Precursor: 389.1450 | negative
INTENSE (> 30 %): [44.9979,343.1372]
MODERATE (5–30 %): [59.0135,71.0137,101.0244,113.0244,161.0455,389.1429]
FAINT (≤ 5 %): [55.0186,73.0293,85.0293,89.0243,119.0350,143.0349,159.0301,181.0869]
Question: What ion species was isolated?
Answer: [M+HCOO]-
Question: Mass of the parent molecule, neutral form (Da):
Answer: 344.1471
Question: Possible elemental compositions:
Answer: C16H24O8 (-0.9 ppm), C12H29ClN4OS2 (-1.0 ppm), C13H24N6OS2 (+4.3 ppm), C10H20ClF3N8 (+4.8 ppm); 32 CHNOPSFCl formulas within 5 ppm
Question: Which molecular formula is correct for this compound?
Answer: C16H24O8
Question: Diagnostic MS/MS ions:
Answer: 113.0244 = hexuronic-acid or hexose ring fragment, 59.0135 = acetate or sugar cross-ring ion
Question: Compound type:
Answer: Organooxygen compounds / Carbohydrates and carbohydrate conjugates
Question: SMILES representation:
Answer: COc1ccc(C(O)C(C)OC2OC(CO)C(O)C(O)C2O)cc1
Question: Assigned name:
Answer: (-)-erythro-Anethole glycol 2-glucoside
Question: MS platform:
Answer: Orbitrap ID-X
Question: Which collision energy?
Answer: merged NCE 15/20/60
